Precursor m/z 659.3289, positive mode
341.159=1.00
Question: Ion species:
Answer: [2M+Na]+
Question: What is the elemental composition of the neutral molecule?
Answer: C16H22N4O3
Question: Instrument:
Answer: Bruker timsTOF Pro 2
Question: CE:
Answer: 40 eV
Question: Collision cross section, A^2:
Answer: 256.1
